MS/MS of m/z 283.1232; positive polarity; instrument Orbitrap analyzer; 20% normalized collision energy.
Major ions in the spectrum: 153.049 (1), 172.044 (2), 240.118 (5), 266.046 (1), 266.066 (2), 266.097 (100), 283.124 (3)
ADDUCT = [M+H]+
FORMULA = C12H18N4O2S
FRAGMENTS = 266.097 C12H16N3O2S+; 240.118 C11H18N3OS+
GROUPS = amide, urea, pyrrolidine, thiazole
SMILES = C(N)(=O)N1CCC(NC(=O)c2csc(C(C)C)n2)C1
